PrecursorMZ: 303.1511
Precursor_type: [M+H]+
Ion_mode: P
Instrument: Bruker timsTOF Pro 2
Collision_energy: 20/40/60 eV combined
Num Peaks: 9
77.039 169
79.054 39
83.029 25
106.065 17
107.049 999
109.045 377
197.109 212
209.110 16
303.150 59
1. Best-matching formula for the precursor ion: C17H20FN2O2+
2. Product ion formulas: 197.109 C10H14FN2O+, 109.045 C7H6F+, 107.049 C7H7O+, 79.054 C6H7+, 77.039 C6H5+
3. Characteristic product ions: 109.045 = fluorobenzyl, 107.049 = hydroxybenzyl, 77.039 = phenyl
4. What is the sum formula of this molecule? C17H19FN2O2
5. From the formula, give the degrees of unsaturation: 9
6. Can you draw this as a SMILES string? c1cc(O)ccc1CN(CC)C(=O)NCc1ccc(F)cc1
